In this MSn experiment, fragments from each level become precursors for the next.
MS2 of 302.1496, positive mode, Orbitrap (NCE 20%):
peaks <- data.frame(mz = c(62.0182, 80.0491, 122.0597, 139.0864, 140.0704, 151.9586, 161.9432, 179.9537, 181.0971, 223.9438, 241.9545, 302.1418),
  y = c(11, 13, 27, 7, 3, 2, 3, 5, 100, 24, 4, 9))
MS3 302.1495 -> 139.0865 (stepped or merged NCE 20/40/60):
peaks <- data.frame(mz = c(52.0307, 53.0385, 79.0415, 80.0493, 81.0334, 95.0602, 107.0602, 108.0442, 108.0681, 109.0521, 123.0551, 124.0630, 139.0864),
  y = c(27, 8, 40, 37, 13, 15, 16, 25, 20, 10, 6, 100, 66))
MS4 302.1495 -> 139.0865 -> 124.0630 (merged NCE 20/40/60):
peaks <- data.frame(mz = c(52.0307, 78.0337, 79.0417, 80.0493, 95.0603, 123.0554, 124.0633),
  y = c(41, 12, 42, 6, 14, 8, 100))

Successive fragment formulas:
C16H20N3O3+ -(C9H9NO2)-> C7H11N2O+ -(CH3)-> C6H8N2O+
Which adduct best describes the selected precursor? [M+H]+. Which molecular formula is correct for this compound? C16H19N3O3. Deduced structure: COc1ccc(NC(C)=O)cc1NC(=O)CCn1cccc1. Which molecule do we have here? N-[5-(acetylamino)-2-methoxyphenyl]-3-(1H-pyrrol-1-yl)propanamide.
